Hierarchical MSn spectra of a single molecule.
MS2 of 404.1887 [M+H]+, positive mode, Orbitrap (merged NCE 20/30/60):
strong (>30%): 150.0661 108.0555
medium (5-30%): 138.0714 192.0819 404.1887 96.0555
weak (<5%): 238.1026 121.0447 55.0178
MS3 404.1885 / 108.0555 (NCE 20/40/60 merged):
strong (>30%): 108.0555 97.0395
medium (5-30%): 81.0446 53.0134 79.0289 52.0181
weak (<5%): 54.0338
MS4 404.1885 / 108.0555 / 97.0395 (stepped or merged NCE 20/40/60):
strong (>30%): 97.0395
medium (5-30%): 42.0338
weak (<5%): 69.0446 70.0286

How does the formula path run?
C23H23FN5O+, minus C18H17FN2O gives C5H6N3+
FORMULA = C23H22FN5O
NAME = N-(2-(4-fluorophenyl)-2-(1H-indol-3-yl)ethyl)-3-(2-pyrimidinylamino)propanamide
SMILES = O=C(CCNc1ncccn1)NCC(c1ccc(F)cc1)c1c[nH]c2ccccc12
